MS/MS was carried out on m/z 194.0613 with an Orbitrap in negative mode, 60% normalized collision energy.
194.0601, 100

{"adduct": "[M-H]-", "neutral_mass": "195.0684", "candidate_formulas": "C5H11ClFN5 (-0.6 ppm), C13H9NO (+0.8 ppm), C5H13N3O3S (+4.2 ppm)", "formula": "C13H9NO", "precursor_ion": "C13H8NO-", "rdbe": "10"}
